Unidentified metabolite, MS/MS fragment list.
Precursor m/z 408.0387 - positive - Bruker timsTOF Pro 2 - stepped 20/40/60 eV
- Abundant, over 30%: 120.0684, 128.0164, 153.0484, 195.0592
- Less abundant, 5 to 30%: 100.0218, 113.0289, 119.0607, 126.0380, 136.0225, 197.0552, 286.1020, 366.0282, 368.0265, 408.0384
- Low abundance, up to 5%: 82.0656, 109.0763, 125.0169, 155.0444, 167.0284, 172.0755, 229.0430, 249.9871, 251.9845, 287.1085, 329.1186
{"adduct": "[M+H]+", "neutral_mass": "407.0303", "precursor_ion": "C17H19BrN3O2S+", "fragments": "366.0282 C15H17BrN3OS+, 286.1020 C15H16N3OS+, 195.0592 C9H11N2OS+, 153.0484 C7H9N2S+, 100.0218 C4H6NS+", "neutral_losses": "C2H2O (ketene) to 366.0282", "formula": "C17H18BrN3O2S", "rdbe": "10", "groups": "amide; aniline nitrogen; benzene ring; thiazole; aryl bromide", "smiles": "CC(=O)N(c1nc(CN2CCOc3ccc(Br)cc32)cs1)C1CC1"}
